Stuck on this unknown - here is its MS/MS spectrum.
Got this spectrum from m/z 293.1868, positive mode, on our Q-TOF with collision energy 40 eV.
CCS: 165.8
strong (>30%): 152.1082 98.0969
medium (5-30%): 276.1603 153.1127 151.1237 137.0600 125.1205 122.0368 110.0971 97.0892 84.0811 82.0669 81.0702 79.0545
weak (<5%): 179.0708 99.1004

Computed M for [M+H]+: 293.1868 - 1.0073 = 292.1795
The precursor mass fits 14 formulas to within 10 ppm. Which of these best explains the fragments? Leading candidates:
C16H24N2O3 +2.8 ppm, 93%
C10H25N6O2P +6.4 ppm, 89%
C9H21FN8O2 +8.1 ppm, 88%
Going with C16H24N2O3 here - most fragments fit it, +2.8 ppm off, RDBE 6.
Sub-formulas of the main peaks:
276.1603 C16H22NO3+, loss of ammonia (H3N)
152.1082 C9H14NO+, loss of C7H11NO2
137.0600 C8H9O2+, loss of C8H16N2O
122.0368 C7H6O2+, loss of C9H19N2O
110.0971 C7H12N+, loss of C9H13NO3
98.0969 C6H12N+, loss of C10H13NO3
97.0892 C6H11N+, loss of C10H14NO3
81.0702 C6H9+, loss of C10H16N2O3
79.0545 C6H7+, loss of C10H18N2O3
The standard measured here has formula C16H24N2O3 and structure C(COc1ccccc1OC)C(=O)N1CCCCC1CN.
